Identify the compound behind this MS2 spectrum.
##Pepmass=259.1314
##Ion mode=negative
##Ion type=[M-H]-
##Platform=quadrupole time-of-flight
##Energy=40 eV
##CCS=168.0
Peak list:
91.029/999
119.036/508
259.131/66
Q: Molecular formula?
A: C12H16N6O
Q: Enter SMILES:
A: CN1CCC(NC(=O)c2ccc3[nH]nnc3n2)CC1
Q: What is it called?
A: N-(1-methylpiperidin-4-yl)-1H-[1,2,3]triazolo[4,5-b]pyridine-5-carboxamide
